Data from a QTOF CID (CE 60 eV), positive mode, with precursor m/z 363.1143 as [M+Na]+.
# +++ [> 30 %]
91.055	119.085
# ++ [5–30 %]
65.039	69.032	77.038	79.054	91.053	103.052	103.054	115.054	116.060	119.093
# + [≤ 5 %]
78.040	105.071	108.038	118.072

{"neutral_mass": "340.1245", "formula": "C19H20N2O2S", "fragments": "119.085 C9H11+; 103.054 C8H7+; 79.054 C6H7+; 77.038 C6H5+; 65.039 C5H5+", "diagnostic_ions": "77.038 = phenyl", "groups": "methoxy, thioether, benzene ring", "smiles": "C(Sc1nnc(Cc2ccc(OC)cc2)o1)c1cc(C)ccc1C"}
